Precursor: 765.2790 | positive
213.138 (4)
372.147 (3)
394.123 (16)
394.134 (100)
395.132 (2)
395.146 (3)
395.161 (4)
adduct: [2M+Na]+
neutral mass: 371.1445
formula: C20H19F2N3O2
smiles: Cc1ccc2oc(C(=O)NC3CCN(C)C3c3ccc(F)c(F)c3)cc2n1
instrument: Bruker timsTOF Pro 2
collision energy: 20/40/60 eV combined
